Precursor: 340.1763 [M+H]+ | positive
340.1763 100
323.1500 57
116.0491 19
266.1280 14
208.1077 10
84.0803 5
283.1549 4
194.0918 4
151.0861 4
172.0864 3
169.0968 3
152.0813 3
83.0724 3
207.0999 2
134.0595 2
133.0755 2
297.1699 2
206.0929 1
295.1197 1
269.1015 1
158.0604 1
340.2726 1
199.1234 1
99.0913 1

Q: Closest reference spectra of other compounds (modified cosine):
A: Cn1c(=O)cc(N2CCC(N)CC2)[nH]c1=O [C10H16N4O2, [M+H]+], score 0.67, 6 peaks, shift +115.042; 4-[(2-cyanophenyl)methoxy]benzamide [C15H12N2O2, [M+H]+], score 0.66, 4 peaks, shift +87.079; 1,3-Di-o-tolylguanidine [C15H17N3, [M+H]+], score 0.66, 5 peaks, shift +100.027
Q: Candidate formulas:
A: C18H21N5O2 (-1.5 ppm), C9H23FN9O2P (-1.8 ppm), C15H27F2NO3S (+3.1 ppm), C12H27Cl2N7 (-4.4 ppm); 18 CHNOPSFCl formulas within 5 ppm
Q: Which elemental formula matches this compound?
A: C18H21N5O2
Q: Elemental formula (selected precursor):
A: C18H22N5O2+
Q: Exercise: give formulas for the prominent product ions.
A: 323.1500 C18H19N4O2+, 283.1549 C16H19N4O+, 266.1280 C16H16N3O+, 208.1077 C10H14N3O2+, 194.0918 C9H12N3O2+, 172.0864 C10H10N3+, 116.0491 C8H6N+, 84.0803 C5H10N+
Q: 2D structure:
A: Cn1c(=O)cc(N2CCCC(N)C2)n(Cc2ccccc2C#N)c1=O
Q: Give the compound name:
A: Alogliptin
Q: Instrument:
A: Orbitrap ID-X
Q: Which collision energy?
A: NCE 20%
